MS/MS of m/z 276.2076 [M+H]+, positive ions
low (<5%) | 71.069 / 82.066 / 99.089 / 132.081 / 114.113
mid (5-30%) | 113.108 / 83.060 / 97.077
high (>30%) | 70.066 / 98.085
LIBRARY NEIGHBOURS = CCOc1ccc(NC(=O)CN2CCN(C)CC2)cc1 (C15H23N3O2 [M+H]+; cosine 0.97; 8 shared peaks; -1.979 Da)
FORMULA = C16H25N3O
RDBE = 6
SMILES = CC(C)c1cccc(NC(=O)CN2CCN(C)CC2)c1
INSTRUMENT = Bruker timsTOF Pro 2
COLLISION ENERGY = 60 eV
CCS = 173.4
